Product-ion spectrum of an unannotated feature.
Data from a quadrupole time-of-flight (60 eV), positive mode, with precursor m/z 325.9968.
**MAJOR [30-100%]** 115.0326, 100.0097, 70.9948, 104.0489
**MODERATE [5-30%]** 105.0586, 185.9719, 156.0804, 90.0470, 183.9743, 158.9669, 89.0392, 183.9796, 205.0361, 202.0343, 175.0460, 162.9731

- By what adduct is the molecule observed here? [M+H]+
- Deduce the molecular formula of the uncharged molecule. C12H12BrN3OS
- Assigned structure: N(C(=O)c1snnc1CC)c1ccc(Br)c(C)c1
